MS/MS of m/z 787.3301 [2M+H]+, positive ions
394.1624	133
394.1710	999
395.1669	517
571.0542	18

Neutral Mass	393.1601
Formula	C21H20FN5O2
Instrument	Bruker timsTOF Pro 2
Collision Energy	20 eV
Ccs	276.7
